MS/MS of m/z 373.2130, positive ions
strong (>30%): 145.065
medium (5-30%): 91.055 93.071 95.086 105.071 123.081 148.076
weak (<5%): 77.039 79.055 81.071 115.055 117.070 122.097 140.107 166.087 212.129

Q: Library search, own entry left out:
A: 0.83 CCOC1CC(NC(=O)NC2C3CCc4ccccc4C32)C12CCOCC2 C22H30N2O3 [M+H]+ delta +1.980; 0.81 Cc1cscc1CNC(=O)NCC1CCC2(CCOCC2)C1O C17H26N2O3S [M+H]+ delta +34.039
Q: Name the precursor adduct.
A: [M+H]+
Q: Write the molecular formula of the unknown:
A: C21H28N2O4
Q: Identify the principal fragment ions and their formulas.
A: 145.065 C10H9O+, 123.081 C8H11O+, 105.071 C8H9+, 95.086 C7H11+, 93.071 C7H9+
Q: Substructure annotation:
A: urea, benzene ring, furan
Q: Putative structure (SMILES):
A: CCOC1CC(NC(=O)NCc2c(C)oc3ccccc23)C12CCOCC2
Q: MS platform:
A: Bruker timsTOF Pro 2
Q: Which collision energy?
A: 40 eV
Q: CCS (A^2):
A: 182.7
